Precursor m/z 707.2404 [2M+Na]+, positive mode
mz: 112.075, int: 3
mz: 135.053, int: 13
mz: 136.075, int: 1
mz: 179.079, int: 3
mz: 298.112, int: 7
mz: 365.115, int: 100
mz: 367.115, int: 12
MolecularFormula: C15H22N2O5S. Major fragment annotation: 298.112 C14H20NO4S+, 179.079 C7H12N2NaO2+, 135.053 C5H8N2NaO+. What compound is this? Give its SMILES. COCc1cccc(S(=O)(=O)N2CCCC2(COC)C(N)=O)c1. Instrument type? Bruker timsTOF Pro 2. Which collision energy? 60 eV. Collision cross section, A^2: 264.9.
